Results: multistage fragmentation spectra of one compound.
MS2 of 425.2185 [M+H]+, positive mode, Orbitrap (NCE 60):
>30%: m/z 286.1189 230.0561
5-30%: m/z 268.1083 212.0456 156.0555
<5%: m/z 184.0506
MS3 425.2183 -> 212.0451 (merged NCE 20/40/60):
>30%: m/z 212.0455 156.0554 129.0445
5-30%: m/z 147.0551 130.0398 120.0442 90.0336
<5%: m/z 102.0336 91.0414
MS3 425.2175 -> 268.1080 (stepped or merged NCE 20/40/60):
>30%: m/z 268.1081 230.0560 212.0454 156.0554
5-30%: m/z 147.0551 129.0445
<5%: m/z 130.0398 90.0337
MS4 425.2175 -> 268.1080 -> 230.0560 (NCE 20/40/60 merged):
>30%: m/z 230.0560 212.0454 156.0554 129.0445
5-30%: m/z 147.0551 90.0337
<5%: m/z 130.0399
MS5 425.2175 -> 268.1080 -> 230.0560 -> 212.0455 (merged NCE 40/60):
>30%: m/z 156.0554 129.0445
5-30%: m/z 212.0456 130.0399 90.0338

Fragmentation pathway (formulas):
C23H29N4O4+ -(C12H23NO2)-> C11H6N3O2+
C23H29N4O4+ -(C8H15NO2)-> C15H14N3O2+
1. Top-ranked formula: C23H28N4O4
2. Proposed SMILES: CCOC(=O)C1CCCN(C(=O)c2cc3c(=O)n(CC(C)C)c4ccccc4n3n2)C1
3. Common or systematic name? ETHYL 1-[5-(2-METHYLPROPYL)-4-OXO-4H,5H-PYRAZOLO[1,5-A]QUINOXALINE-2-CARBONYL]PIPERIDINE-3-CARBOXYLATE
